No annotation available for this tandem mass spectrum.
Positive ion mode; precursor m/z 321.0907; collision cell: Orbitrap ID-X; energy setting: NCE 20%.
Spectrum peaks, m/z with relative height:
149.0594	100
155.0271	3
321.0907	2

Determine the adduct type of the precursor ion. [M+H]+
Exact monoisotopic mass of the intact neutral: 320.0831
Can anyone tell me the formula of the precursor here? C15H17N2O4S+
Fragmentation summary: 155.0271 C6H7N2OS+; 149.0594 C9H9O2+
m/z 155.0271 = C6H7N2OS+
Molecular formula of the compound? C15H16N2O4S
Predicted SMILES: COc1cc(C(=O)NCc2nc(C)c(C(=O)O)s2)ccc1C
